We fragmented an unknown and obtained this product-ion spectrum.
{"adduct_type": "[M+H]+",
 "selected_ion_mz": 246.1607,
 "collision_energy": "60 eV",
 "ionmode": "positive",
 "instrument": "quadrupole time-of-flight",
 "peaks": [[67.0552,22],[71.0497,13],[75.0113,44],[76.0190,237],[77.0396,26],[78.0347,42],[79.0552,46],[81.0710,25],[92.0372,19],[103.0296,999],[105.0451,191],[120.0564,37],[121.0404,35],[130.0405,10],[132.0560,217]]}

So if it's [M+H]+, the molecule itself is 246.1607 - 1.0073 = 245.1534 Da.
Formula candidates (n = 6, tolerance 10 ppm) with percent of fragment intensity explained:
C14H19N3O +2.5 ppm, 100%
C12H24NO2P -4.3 ppm, 82%
C13H24ClNO -5.0 ppm, 59%
C7H16FN9 +8.8 ppm, 12%
Going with C14H19N3O here - most fragments fit it, +2.5 ppm off, RDBE 7.
Sub-formulas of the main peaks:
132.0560 C7H6N3+, loss of C7H14O
105.0451 C6H5N2+, loss of C8H15NO
103.0296 C6H3N2+, loss of C8H17NO
79.0552 C6H7+, loss of C8H13N3O
78.0347 C5H4N+, loss of C9H16N2O
76.0190 C5H2N+, loss of C9H18N2O
75.0113 C5HN+, loss of C9H19N2O
Answer: 6-{[3-(oxan-2-yl)propyl]amino}pyridine-3-carbonitrile; C14H19N3O; N#Cc1ccc(NCCCC2CCCCO2)nc1
